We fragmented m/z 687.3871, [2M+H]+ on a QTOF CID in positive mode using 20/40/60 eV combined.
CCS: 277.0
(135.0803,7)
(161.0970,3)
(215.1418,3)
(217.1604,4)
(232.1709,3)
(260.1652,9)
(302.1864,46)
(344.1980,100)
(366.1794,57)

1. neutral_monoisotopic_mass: 343.1896
2. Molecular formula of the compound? C19H25N3O3
3. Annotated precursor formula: C38H51N6O6+
4. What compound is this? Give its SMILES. CCOc1ccc(CCC2CCN(C(=O)c3noc(C)n3)CC2)cc1
5. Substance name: 4-[2-(4-ethoxyphenyl)ethyl]-1-(5-methyl-1,2,4-oxadiazole-3-carbonyl)piperidine
